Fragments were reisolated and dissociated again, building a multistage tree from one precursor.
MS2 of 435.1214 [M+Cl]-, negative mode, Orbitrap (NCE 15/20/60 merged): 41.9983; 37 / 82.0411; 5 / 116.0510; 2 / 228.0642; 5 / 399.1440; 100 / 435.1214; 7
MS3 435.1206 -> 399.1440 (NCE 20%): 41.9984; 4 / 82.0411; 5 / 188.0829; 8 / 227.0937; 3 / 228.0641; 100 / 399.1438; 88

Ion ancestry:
C21H19ClF3N4O- -(ClH)-> C21H18F3N4O-
Formula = C21H19F3N4O
Smiles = Cc1nc(C(NC(=O)C2CC2c2ccc(C(F)(F)F)cc2)c2ccccc2)n[nH]1
